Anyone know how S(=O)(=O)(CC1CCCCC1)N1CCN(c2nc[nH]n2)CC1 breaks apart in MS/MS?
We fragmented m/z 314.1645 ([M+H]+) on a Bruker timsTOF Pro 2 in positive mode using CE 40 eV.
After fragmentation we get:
154.1095 (100) 152.0939 (13) 138.0781 (31) 111.0671 (88) 110.0593 (29) 97.1016 (15) 85.0518 (39) 68.0504 (9)
